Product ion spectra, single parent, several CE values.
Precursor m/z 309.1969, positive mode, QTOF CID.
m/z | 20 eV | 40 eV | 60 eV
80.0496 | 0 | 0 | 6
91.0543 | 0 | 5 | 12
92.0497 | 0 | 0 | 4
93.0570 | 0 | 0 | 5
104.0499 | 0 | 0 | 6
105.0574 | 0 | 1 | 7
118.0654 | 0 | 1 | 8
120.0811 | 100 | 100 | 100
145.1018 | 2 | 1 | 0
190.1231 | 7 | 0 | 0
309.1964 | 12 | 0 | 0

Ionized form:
[M+H]+
Top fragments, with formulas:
120.0811 C8H10N+, 91.0543 C7H7+
Deduce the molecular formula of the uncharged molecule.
C20H24N2O
SMILES:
CC(CNC(=O)C1(Cc2ccccc2)CCC1)c1ccncc1
